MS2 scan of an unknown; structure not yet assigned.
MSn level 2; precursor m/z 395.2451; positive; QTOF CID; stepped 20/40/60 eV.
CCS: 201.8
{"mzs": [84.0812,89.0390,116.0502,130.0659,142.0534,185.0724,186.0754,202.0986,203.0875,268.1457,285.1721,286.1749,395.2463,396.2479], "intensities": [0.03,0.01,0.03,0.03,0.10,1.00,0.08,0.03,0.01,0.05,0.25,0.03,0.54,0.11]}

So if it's [M+H]+, the molecule itself is 395.2451 - 1.0073 = 394.2378 Da.
Note: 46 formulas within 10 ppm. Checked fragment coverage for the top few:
C14H32FN8O2P +2.1 ppm, 81%
C23H30N4O2 +2.4 ppm, 87%
C18H31ClN8 +4.6 ppm, 68%
C16H27FN10O +6.3 ppm, 85%
Fragment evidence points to C23H30N4O2; deviation +2.4 ppm, 11 rings plus double bonds.
Working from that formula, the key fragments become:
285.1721 C16H21N4O+, loss of C7H10O
268.1457 C16H18N3O+, loss of C7H13NO
202.0986 C11H12N3O+, loss of C12H19NO
185.0724 C11H9N2O+, loss of C12H22N2O
142.0534 C9H6N2+, loss of C14H25N2O2
84.0812 C5H10N+, loss of C18H21N3O2; tetrahydropyridinium (piperidine type)
Candidate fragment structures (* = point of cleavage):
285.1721 *NC1CCN(C(=O)c2cc(C)n(-c3ccccc3)n2)CC1
268.1457 *C1CCN(C(=O)c2cc(C)n(-c3ccccc3)n2)CC1
202.0986 *N(*)C(=O)c1cc(C)n(-c2ccccc2)n1
185.0724 *C(=O)c1cc(C)n(-c2ccccc2)n1
Answer: C23H30N4O2, Cc1cc(C(=O)N2CCC(NC(=O)CC3CCCC3)CC2)nn1-c1ccccc1
